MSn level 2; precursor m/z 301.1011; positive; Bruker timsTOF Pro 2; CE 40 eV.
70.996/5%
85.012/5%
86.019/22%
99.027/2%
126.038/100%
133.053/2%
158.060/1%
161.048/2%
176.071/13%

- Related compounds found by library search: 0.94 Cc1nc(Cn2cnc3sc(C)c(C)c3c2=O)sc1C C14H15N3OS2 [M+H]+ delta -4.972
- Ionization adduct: [M+H]+
- Theoretical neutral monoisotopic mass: 300.0932
- Elemental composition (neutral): C16H16N2O2S
- Which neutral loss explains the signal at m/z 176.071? C6H7NS
- SMILES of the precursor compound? COc1ccc2c(OCc3nc(C)c(C)s3)ccnc2c1
- Name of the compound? 4-[(4,5-dimethyl-1,3-thiazol-2-yl)methoxy]-7-methoxyquinoline
